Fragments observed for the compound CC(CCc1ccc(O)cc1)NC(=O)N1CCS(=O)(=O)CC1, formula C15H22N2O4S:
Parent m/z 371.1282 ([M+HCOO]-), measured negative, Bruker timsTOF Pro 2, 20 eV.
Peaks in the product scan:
134.0269;21%[C4H8NO2S-] 190.0879;9%[C11H12NO2-] 207.1125;7%[C11H15N2O2-] 233.1294;8%[C13H17N2O2-] 325.1231;100%[C15H21N2O4S-]
CCS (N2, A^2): 272.3
